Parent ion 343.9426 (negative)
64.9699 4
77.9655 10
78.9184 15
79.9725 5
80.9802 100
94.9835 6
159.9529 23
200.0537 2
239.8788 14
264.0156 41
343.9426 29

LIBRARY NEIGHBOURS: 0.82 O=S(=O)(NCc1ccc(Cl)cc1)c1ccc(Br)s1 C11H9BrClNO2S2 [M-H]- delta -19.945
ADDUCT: [M-H]-
FORMULA: C12H12BrNO2S2
FRAGMENTS: 264.0156 C12H10NO2S2-, 239.8788 C4H3BrNO2S2-, 159.9529 C4H2NO2S2-, 80.9802 C4HS-, 79.9725 C4S-, 78.9184 Br-, 77.9655 NO2S-, 64.9699 HO2S-
DIAGNOSTIC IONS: 78.9184 = bromide
SMILES: Cc1ccccc1CNS(=O)(=O)c1ccc(Br)s1
INSTRUMENT: Orbitrap ID-X, MSn scans merged into one pseudo-MS2
COLLISION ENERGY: stepped or merged NCE 20/30/40/60
